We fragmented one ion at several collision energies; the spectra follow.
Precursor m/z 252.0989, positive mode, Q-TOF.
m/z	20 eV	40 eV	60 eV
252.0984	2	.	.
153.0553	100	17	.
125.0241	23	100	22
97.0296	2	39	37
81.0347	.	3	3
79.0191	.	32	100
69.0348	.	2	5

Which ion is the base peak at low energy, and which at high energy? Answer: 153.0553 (C8H9O3+) and 79.0191 (C5H3O+), respectively.
Question: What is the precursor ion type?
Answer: [M+H]+
Question: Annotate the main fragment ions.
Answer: 153.0553 C8H9O3+, 125.0241 C6H5O3+, 97.0296 C5H5O2+, 79.0191 C5H3O+
Question: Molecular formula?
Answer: C11H13N3O4
Question: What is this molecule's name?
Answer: ethyl 5-{[(5-methyl-1,3,4-oxadiazol-2-yl)amino]methyl}furan-2-carboxylate
Question: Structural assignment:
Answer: CCOC(=O)c1ccc(CNc2nnc(C)o2)o1
